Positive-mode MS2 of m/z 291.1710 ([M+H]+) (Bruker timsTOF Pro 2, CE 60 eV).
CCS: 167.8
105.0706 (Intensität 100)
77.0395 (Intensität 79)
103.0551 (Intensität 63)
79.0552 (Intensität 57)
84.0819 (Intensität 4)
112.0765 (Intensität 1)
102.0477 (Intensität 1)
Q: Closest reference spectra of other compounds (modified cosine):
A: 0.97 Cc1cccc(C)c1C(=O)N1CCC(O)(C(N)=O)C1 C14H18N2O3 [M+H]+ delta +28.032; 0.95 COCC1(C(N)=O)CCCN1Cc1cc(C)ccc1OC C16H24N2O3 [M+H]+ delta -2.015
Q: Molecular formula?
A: C16H22N2O3
Q: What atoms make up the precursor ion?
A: C16H23N2O3+
Q: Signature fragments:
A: 77.0395 = phenyl
Q: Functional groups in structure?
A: amide, benzene ring, pyrrolidine
Q: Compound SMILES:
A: CC1CN(C(=O)COCCc2ccccc2)CC1C(N)=O
